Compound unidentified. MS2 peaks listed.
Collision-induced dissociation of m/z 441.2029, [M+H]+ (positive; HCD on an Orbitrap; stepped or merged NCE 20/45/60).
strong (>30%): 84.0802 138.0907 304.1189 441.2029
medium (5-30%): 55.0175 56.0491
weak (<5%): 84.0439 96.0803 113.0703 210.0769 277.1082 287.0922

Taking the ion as [M+H]+, the neutral mass is 441.2029 - 1.0073 = 440.1956 Da.
formula_candidates=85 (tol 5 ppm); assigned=C25H24N6O2; error=-1.0 ppm; rdbe=17
Peak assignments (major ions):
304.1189 C17H14N5O+, loss of C8H11NO
138.0907 C8H12NO+, loss of C17H13N5O
84.0802 C5H10N+, loss of C20H15N5O2; tetrahydropyridinium (piperidine type)
56.0491 C3H6N+, loss of C22H19N5O2
55.0175 C3H3O+, loss of C22H22N6O
Bond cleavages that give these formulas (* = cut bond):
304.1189 *n1nc(-c2ccc(Oc3ccccc3)cc2)c2c(N)ncnc21
138.0907 *C1CCCN(C(=O)C=C)C1
84.0802 *C1CCCN(*)C1
55.0175 *C(=O)C=C
Answer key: Ibrutinib (C25H24N6O2); SMILES c1ccccc1Oc1ccc(-c2nn(C3CCCN(C(=O)C=C)C3)c3ncnc(N)c23)cc1
Likely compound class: Benzenoids > Benzene and substituted derivatives > Diphenylethers
